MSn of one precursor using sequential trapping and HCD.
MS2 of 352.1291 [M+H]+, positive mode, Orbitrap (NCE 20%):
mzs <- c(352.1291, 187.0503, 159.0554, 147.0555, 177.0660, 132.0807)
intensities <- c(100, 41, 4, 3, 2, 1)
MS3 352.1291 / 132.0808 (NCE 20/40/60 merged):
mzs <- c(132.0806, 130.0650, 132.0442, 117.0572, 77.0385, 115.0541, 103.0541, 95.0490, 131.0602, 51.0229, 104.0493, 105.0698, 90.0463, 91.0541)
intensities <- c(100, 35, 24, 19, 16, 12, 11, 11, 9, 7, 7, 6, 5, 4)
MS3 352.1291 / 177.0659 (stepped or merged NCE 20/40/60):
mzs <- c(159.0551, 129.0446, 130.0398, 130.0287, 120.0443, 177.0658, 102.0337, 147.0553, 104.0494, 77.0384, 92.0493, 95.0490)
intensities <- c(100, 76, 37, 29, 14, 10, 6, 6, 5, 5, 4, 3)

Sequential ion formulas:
C19H18N3O4+, minus C10H8N2O4 gives C9H10N+
- Formula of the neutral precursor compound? C19H17N3O4
- Proposed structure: O=C(Cn1cnc2ccccc2c1=O)NC(Cc1ccccc1)C(=O)O
